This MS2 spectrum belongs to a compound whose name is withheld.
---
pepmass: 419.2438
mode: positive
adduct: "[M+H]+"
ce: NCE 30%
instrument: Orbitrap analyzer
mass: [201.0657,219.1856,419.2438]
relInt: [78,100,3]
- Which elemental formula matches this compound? C25H30N4O2
- What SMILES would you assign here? O=C(CCc1nc2ccccc2c(=O)[nH]1)N1CCCN(CCCc2ccccc2)CC1
